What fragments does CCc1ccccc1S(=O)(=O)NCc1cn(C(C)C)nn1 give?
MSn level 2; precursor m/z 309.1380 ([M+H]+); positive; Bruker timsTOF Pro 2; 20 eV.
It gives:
No.            mass/charge    abundance
1              77.0391        3
2              79.0549        9
3              80.0503        6
4              81.0579        14
5              94.0659        7
6              96.0814        77
7              105.0708       7
8              114.0922       30
9              124.0876       7
10             127.0872       2
11             135.0271       19
12             153.0378       5
13             169.0329       7
14             186.0595       18
15             267.0919       5
16             309.1388       100
